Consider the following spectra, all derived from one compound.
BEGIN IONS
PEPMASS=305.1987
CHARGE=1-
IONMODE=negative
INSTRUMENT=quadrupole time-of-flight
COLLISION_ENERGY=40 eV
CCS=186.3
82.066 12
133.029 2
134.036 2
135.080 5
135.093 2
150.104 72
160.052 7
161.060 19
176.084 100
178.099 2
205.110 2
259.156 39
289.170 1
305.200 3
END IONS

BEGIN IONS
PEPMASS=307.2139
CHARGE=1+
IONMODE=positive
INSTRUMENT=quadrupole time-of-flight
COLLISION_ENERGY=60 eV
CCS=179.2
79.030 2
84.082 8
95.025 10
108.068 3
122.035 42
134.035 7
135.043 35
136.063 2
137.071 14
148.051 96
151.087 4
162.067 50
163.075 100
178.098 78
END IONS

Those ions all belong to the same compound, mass 306.2060 from 305.1987 as [M-H]-; 306.2066 from 307.2139 as [M+H]+.
Question: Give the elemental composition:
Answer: C16H26N4O2
Question: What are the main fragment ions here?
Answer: from the [M-H]- precursor, 259.156 C14H19N4O-, 176.084 C9H10N3O-, 160.052 C8H6N3O-, 150.104 C8H12N3-, 82.066 C5H8N-
Question: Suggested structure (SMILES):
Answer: CCOC1CCCN(C(=O)Nc2cnc(C(C)(C)C)nc2)C1
